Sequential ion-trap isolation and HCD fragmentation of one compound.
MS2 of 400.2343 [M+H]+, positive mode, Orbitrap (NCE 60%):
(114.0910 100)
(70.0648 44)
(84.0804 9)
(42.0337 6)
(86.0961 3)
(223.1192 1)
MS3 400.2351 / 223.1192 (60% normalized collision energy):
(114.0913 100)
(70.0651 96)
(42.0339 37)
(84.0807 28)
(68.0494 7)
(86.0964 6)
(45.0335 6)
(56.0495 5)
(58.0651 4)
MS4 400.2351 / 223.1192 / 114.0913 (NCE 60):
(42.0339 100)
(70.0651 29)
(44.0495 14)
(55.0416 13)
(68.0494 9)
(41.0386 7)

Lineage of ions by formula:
C21H30N5O3+, minus C11H15NO gives C10H15N4O2+, minus C4H3N3O gives C6H12NO+
Molecular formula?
C21H29N5O3
Which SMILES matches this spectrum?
COc1ccc(C2CCCN2C(=O)Nc2cnn(CCN3CCOCC3)c2)cc1
